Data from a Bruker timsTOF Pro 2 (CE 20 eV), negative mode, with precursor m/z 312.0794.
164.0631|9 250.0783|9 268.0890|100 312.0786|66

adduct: [M-H]-
candidate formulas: C10H20ClN3O4S (+1.2 ppm), C16H12FN3O3 (+1.3 ppm), C19H11N3O2 (+5.0 ppm), C9H17F2N5OS2 (+7.7 ppm); 54 CHNOPSFCl formulas within 10 ppm
formula: C16H12FN3O3
groups: carboxylic acid; amide; benzene ring; imidazole; aryl fluoride
name: 3-[(5-fluoro-1-methyl-1H-1,3-benzodiazol-2-yl)carbamoyl]benzoic acid
smiles: Cn1c(NC(=O)c2cccc(C(=O)O)c2)nc2cc(F)ccc21
